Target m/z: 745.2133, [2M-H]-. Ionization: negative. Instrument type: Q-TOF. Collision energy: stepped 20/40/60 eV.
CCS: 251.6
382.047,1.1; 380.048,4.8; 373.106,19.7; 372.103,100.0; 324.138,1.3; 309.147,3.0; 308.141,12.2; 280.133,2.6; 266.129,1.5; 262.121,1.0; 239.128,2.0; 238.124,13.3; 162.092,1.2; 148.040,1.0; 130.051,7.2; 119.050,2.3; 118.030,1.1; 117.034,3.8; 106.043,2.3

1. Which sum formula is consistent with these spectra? C18H19N3O4S
2. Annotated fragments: 117.034 C8H5O-
3. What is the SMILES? c1(NC(C)=O)cccc(C(C)NS(=O)(=O)Cc2noc3ccccc23)c1
4. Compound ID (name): N-(3-{1-[(1,2-benzoxazol-3-yl)methanesulfonamido]ethyl}phenyl)acetamide
